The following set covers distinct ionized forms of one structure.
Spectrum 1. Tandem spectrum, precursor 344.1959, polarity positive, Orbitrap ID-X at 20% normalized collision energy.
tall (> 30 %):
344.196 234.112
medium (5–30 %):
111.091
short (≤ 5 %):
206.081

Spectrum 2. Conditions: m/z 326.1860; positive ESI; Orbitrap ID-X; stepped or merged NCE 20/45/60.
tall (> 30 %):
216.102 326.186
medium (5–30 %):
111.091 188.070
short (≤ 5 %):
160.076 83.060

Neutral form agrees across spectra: 343.1886 from 344.1959 as [M+H]+, 343.1893 from 326.1860 as [M+H-H2O]+.
1. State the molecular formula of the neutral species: C19H25N3O3
2. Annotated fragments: from the [M+H-H2O]+ precursor, 216.102 C13H14NO2+, 188.070 C11H10NO2+, 160.076 C10H10NO+, 111.091 C6H11N2+
3. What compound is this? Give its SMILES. CCOC(=O)C1=C(C)NC2=C(C(=O)CCC2)C1c1cnn(CC)c1C
